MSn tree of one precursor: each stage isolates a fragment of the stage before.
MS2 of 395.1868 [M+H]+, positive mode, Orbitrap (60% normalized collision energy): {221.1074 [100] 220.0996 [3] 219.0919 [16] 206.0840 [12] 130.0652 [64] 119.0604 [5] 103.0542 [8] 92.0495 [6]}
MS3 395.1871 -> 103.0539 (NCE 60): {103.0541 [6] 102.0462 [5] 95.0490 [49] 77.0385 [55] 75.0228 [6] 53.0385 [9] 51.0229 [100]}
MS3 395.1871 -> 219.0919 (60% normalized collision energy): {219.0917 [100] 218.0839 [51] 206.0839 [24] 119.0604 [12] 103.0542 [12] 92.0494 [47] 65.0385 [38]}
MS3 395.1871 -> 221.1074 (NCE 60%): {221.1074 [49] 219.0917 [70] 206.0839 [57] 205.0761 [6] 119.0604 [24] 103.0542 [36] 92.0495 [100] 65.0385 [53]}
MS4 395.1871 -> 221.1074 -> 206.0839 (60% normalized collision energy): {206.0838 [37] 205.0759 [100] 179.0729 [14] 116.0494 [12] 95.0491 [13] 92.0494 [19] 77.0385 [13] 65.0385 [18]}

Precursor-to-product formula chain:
C25H23N4O+ -(C17H16N4O)-> C8H7+
C25H23N4O+ -(C10H12N2O)-> C15H11N2+
C25H23N4O+ -(C10H10N2O)-> C15H13N2+ -(CH3)-> C14H10N2+
formula	C25H22N4O
smiles	O=C(Cn1ccc2ccccc21)NC(Cc1ccccc1)c1nc2ccccc2[nH]1
